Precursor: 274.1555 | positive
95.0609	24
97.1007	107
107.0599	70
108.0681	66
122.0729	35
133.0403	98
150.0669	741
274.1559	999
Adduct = [M+H]+
Candidate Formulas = C8H19N9S (-0.7 ppm), C15H19N3O2 (+1.8 ppm), C12H20FN3O3 (-2.4 ppm), C13H24NO3P (-4.2 ppm), C9H21F2N3O4 (-6.5 ppm); 12 CHNOPSFCl formulas within 10 ppm
Formula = C15H19N3O2
Precursor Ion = C15H20N3O2+
Name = N-(2-oxo-2,3-dihydro-1H-1,3-benzodiazol-5-yl)cycloheptanecarboxamide
Smiles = O=C(Nc1ccc2[nH]c(=O)[nH]c2c1)C1CCCCCC1
Instrument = Bruker timsTOF Pro 2
Collision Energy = 20/40/60 eV combined
Ccs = 170.9
